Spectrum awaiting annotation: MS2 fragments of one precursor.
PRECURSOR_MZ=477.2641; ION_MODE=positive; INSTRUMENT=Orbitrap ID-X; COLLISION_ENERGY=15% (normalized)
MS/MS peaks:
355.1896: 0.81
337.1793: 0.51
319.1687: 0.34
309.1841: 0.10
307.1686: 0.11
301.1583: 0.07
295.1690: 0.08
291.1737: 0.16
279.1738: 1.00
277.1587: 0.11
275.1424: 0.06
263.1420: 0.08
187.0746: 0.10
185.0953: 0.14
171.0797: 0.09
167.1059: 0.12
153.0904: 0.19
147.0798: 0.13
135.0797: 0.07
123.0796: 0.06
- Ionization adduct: [M+H]+
- What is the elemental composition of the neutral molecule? C27H37FO6
- Structure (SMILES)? CCCCC(=O)OC1(C(=O)CO)C(C)CC2C3CCC4=CC(=O)C=CC4(C)C3(F)C(O)CC21C
- Name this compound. Betamethasone valerate
